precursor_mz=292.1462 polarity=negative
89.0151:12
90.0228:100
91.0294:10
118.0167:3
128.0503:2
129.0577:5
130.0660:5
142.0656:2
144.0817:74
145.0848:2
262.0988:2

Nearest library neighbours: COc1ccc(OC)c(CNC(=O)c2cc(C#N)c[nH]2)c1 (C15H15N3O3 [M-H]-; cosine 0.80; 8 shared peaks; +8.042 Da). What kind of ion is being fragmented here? [M-H]-. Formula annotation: C18H19N3O. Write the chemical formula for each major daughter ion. 144.0817 C10H10N-, 90.0228 C5H2N2-, 89.0151 C5HN2-. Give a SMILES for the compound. CCC1(CC)CN(C(=O)c2cc(C#N)c[nH]2)c2ccccc21. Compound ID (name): 5-(3,3-diethyl-2,3-dihydro-1H-indole-1-carbonyl)-1H-pyrrole-3-carbonitrile. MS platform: Bruker timsTOF Pro 2. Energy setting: 60 eV.
